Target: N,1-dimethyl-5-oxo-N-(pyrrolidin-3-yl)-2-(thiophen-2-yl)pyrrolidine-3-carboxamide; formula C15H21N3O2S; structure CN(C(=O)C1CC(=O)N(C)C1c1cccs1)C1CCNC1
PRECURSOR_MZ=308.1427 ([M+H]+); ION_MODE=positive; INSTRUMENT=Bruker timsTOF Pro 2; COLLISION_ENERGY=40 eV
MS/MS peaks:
126.0377 100 C6H8NS+
123.0267 64 C7H7S+
99.0555 61 C4H7N2O+
180.0483 28 C9H10NOS+
155.1187 28 C8H15N2O+
101.1076 23 C5H13N2+
127.0875 22 C6H11N2O+
70.0653 19 C4H8N+
CCS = 177.6
